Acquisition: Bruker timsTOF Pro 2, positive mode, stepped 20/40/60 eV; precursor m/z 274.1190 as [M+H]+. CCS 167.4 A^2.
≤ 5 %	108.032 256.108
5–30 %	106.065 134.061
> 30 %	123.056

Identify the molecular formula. C14H15N3O3
SMILES: CCc1cc(C(=O)Nc2ccc(C)c(C(=O)O)c2)n[nH]1
What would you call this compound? 5-(5-ethyl-1H-pyrazole-3-amido)-2-methylbenzoic acid
